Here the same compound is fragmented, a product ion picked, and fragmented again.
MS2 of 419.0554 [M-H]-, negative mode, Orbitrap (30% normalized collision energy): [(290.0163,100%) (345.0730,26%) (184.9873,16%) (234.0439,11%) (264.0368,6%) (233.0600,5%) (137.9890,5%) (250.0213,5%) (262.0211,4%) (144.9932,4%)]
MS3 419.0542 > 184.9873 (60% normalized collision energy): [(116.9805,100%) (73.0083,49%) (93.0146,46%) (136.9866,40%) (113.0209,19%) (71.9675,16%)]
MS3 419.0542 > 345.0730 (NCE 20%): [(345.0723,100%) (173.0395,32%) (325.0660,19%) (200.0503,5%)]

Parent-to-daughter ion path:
C19H14ClF2N4OS- -(C11H11ClN4)-> C8H3F2OS-
Formula	C19H15ClF2N4OS
Smiles	O=C(CSc1cc(NCc2ccc(Cl)cc2)ncn1)Nc1cc(F)ccc1F
